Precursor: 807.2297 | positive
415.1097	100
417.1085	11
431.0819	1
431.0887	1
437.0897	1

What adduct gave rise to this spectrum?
[2M+Na]+
How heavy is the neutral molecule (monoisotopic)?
392.1195
Neutral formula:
C22H20N2O3S
rdbe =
14
Which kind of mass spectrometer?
Bruker timsTOF Pro 2
CE:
40 eV
CCS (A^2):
259.7
